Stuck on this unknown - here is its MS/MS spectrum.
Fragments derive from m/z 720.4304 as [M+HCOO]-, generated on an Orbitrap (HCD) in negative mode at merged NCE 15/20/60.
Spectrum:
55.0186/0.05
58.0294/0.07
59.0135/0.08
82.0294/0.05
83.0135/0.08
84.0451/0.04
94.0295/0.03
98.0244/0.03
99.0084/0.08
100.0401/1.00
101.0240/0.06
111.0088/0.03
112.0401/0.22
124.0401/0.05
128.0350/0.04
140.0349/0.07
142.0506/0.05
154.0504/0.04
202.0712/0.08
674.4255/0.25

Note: [M+HCOO]- assumed; M = 720.4304 - 44.9982 = 675.4322 Da.
Accurate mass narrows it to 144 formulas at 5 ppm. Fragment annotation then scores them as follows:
C34H57N7O7 +0.4 ppm, 90%
C37H64F3NO2S2 -1.3 ppm, 100%
C42H59ClFN3O -1.3 ppm, 97%
C31H58FN7O8 -1.3 ppm, 100%
C38H61NO9 -3.6 ppm, 100%
Result: C38H61NO9 (-3.6 ppm, RDBE 9). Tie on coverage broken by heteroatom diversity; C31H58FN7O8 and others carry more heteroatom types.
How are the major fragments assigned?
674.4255 C38H60NO9-, loss of formic acid from the adduct (CH2O2)
202.0712 C8H12NO5-, loss of C31H50O6
112.0401 C5H6NO2-, loss of C34H56O9
100.0401 C4H6NO2-, loss of C35H56O9
99.0084 C4H3O3-, loss of C35H59NO8
83.0135 C4H3O2-, loss of C35H59NO9
59.0135 C2H3O2-, loss of C37H59NO9; acetate or sugar cross-ring ion
Which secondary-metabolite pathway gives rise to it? Terpenoids / Triterpenoids
Final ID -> CC(=O)NC1C(OC2CCC3(C)C(CCC4(C)C3CC=C3C5CC(C)(C)CCC5(C(=O)O)C(O)CC34C)C2(C)C)OC(CO)C(O)C1O | C38H61NO9
